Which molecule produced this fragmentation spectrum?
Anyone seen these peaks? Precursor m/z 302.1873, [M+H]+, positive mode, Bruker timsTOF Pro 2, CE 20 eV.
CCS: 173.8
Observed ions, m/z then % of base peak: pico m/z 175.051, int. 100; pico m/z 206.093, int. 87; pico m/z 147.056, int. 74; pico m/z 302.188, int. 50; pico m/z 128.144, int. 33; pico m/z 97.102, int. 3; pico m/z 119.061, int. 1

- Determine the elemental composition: C17H23N3O2
- Structure, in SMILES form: CC1CCC(N(C)C(=O)Cn2c(=O)[nH]c3ccccc32)CC1
- So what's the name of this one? N-methyl-N-(4-methylcyclohexyl)-2-(2-oxo-2,3-dihydro-1H-1,3-benzodiazol-1-yl)acetamide
